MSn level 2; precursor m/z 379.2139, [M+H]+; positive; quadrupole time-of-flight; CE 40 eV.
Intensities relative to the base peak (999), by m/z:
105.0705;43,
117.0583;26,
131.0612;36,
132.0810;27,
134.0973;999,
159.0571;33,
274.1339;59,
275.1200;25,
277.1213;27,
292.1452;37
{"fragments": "292.1452 C18H18N3O+, 274.1339 C18H16N3+, 134.0973 C9H12N+, 131.0612 C8H7N2+, 105.0705 C8H9+", "formula": "C22H26N4O2", "groups": "tertiary amine, aniline nitrogen, benzene ring, morpholine", "smiles": "Cc1cccc(C)c1NCc1nc(-c2ccc(CN3CCOCC3)cc2)no1"}
